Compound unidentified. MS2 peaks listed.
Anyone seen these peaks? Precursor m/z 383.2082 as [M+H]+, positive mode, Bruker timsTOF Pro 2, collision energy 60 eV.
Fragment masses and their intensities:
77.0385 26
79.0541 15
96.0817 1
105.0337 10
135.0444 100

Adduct [M+H]+ -> M = 383.2082 - 1.0073 = 382.2009 Da
Taking C21H26N4O3 from the 60 candidates at 10 ppm (+1.1 ppm error, RDBE 11).
Key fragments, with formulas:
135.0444 C8H7O2+, loss of C13H20N4O
105.0337 C7H5O+, loss of C14H22N4O2
79.0541 C6H7+, loss of C15H20N4O3
77.0385 C6H5+, loss of C15H22N4O3; phenyl
Here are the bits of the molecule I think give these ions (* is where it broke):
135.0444 *Cc1cccc2c1OCO2
Result: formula C21H26N4O3, SMILES CC(=O)N(Cc1cncnc1)C1CCCN(Cc2cccc3c2OCO3)CC1
